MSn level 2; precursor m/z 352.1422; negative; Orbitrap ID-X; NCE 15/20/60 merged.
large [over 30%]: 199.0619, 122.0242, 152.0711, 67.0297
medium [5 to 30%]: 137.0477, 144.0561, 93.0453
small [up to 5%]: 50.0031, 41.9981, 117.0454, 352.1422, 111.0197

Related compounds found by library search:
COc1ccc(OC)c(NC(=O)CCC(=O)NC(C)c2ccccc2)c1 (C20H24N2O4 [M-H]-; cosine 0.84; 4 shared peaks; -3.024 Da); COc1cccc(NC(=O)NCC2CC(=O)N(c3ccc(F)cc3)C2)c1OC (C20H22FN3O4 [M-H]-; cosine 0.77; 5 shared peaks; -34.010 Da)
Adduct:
[M-H]-
Formulas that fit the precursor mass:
C15H20FN5O4 (-1.3 ppm), C17H27Cl2F2N (+1.7 ppm), C18H19N5O3 (+1.9 ppm), C10H20F5N5O3 (+2.4 ppm), C15H26ClF2N3S (-2.6 ppm); 25 CHNOPSFCl formulas within 5 ppm
Formula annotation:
C18H19N5O3
Interpret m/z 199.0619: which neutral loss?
C8H11NO2
Structure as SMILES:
COc1ccc(OC)c(NC(=O)NCc2cccnc2-n2ccnc2)c1
